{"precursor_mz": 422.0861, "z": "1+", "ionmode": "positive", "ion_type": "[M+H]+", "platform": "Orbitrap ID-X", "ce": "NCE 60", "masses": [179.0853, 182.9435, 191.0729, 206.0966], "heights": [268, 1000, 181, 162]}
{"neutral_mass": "421.0790", "formula": "C22H20BrN3O", "name": "4-bromo-N'-(2,2-dimethyl-1,2-dihydrobenzo[f]isoquinolin-4-yl)benzohydrazide", "smiles": "CC1(C)Cc2c(ccc3ccccc23)C(NNC(=O)c2ccc(Br)cc2)=N1"}
